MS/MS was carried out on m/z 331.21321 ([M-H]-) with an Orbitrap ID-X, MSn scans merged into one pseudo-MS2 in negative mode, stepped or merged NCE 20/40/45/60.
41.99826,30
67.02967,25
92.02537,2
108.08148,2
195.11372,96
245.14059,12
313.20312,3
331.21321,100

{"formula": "C18H28N4O2", "smiles": "CC1(C)CCC(NC(=O)c2ccnn2C2CCCC2)(C(N)=O)CC1"}
